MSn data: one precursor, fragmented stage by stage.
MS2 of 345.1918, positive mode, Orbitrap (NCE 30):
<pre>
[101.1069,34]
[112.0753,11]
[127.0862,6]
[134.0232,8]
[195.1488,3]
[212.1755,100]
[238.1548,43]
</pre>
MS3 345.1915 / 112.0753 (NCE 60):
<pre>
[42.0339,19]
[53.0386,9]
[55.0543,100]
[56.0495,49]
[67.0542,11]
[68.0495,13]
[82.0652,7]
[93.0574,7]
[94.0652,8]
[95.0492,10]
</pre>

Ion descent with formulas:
C18H25N4O3+, minus C12H15N3O2 gives C6H10NO+
{"adduct": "[M+H]+", "formula": "C18H24N4O3", "smiles": "CN1CCN(C(=O)C2CCN(C(=O)c3cc4occc4[nH]3)CC2)CC1"}
